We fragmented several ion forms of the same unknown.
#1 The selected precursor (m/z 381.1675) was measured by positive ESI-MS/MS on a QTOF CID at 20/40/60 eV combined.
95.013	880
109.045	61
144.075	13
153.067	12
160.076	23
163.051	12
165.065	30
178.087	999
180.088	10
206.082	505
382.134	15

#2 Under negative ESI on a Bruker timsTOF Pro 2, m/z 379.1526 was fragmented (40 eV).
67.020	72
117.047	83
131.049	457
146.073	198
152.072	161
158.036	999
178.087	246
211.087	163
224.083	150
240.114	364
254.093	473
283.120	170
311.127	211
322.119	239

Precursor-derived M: 380.1602 from 381.1675 as [M+H]+, 380.1599 from 379.1526 as [M-H]-.
{"formula": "C19H20N6O3", "fragments": "from the [M+H]+ precursor, 206.082 C11H12NO3+; 178.087 C10H12NO2+; 95.013 C5H3O2+", "smiles": "Cn1nnnc1-c1cccc(NC(=O)C2CCCCN2C(=O)c2ccco2)c1"}
